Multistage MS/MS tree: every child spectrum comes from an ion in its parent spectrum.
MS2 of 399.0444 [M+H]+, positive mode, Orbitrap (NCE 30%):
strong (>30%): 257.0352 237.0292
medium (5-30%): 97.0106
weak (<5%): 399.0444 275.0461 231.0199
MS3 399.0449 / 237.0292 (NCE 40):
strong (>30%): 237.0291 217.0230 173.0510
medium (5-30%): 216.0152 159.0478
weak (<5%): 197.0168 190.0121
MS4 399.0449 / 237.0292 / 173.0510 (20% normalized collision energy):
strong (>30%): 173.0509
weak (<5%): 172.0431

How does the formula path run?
C17H14F3N2O2S2+, minus C6H7FO2S gives C11H7F2N2S+
1. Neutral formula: C17H13F3N2O2S2
2. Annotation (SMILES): O=C(Cc1cccs1)OC1CN(c2nc3c(C(F)(F)F)cccc3s2)C1
